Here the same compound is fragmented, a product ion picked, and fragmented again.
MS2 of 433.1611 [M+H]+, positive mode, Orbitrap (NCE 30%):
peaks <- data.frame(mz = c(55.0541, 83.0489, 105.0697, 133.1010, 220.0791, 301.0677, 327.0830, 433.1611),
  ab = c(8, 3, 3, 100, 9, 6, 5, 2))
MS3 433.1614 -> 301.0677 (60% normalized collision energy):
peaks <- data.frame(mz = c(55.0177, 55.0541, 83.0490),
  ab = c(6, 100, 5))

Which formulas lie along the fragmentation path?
C22H29N2O3S2+ -(C10H12)-> C12H17N2O3S2+
{"formula": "C22H28N2O3S2", "smiles": "c1(C(C)NS(=O)(=O)c2cc3c(s2)CCN(C(=O)C2CCC2)C3)ccc(CC)cc1", "name": "5-CYCLOBUTANECARBONYL-N-[1-(4-ETHYLPHENYL)ETHYL]-4H,5H,6H,7H-THIENO[3,2-C]PYRIDINE-2-SULFONAMIDE"}
